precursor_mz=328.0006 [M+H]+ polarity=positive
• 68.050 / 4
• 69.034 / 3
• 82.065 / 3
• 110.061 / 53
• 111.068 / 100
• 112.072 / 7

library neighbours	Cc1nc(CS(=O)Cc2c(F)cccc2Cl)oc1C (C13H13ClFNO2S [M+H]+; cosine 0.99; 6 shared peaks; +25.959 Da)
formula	C13H14BrNO2S
fragments	111.068 C6H9NO+; 110.061 C6H8NO+; 68.050 C4H6N+
groups	benzene ring, aryl bromide
smiles	Cc1nc(CS(=O)Cc2cccc(Br)c2)oc1C
instrument	Bruker timsTOF Pro 2
collision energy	20/40/60 eV combined
ccs	154.4
